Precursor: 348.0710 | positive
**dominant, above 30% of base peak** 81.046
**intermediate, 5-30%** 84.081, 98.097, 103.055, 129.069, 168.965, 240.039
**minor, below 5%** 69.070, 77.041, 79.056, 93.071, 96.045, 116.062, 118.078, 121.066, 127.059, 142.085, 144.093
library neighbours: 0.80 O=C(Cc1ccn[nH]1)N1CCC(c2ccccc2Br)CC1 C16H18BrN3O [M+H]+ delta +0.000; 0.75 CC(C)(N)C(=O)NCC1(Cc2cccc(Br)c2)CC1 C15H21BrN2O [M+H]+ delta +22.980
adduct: [M+H]+
formula: C16H18BrN3O
precursor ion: C16H19BrN3O+
groups: amide; benzene ring; piperidine; pyrazole; aryl bromide
smiles: O=C(Cc1ccn[nH]1)N1CCC(c2ccc(Br)cc2)CC1
instrument: Bruker timsTOF Pro 2
collision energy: 60 eV
ccs: 179.0
